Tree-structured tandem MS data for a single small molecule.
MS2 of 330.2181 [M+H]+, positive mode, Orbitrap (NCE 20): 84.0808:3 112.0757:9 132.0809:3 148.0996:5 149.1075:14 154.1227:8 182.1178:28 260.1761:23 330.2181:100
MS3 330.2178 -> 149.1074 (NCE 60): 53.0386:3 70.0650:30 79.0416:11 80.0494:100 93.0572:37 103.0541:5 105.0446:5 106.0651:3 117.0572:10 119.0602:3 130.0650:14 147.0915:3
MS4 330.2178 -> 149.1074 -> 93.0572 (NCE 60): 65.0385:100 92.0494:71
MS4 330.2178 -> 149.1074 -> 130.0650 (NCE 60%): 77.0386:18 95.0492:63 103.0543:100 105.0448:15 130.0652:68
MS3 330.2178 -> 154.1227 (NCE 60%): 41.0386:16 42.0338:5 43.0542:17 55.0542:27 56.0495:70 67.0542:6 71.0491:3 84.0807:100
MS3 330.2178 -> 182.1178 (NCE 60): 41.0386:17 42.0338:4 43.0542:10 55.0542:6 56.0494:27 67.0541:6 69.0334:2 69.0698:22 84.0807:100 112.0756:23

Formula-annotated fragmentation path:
C19H28N3O2+ -(C10H15NO2)-> C9H13N2+ -(C3H6N)-> C6H7N+
C19H28N3O2+ -(C10H15NO2)-> C9H13N2+ -(H5N)-> C9H8N+
C19H28N3O2+ -(C10H12N2O)-> C9H16NO+
C19H28N3O2+ -(C9H12N2)-> C10H16NO2+
formula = C19H27N3O2
smiles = CCCC(=O)N1CCCC(C(=O)N2CCCC2c2ccncc2)C1
